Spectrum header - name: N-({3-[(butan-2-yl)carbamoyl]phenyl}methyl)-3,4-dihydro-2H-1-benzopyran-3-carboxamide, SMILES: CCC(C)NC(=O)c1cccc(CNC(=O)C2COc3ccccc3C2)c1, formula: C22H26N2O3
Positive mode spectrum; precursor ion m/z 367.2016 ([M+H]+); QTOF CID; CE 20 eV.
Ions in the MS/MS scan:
119.050	4
190.123	9
207.150	30
294.113	100
311.139	5
312.131	3
367.202	89
CCS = 186.7
